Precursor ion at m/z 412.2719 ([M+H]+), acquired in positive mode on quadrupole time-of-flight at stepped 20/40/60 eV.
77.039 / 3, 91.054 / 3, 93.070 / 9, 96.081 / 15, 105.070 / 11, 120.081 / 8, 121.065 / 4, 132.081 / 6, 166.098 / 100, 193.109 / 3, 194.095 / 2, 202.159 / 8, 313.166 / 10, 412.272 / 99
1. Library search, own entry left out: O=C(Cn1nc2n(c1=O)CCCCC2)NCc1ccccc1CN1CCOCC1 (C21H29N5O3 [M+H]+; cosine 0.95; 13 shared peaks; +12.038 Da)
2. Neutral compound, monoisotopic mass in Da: 411.2634
3. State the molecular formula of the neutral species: C23H33N5O2
4. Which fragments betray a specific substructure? 91.054 = benzyl/tropylium; 77.039 = phenyl
5. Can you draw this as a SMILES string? CC1CCCN(Cc2ccccc2CNC(=O)Cn2nc3n(c2=O)CCCCC3)C1
